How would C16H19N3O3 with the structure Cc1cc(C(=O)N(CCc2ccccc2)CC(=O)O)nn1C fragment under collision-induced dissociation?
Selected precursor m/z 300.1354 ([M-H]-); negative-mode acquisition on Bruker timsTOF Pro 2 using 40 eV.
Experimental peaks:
95.060(100);
91.054(49);
196.073(28);
259.019(2);
118.113(2)
Collision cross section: 188.0
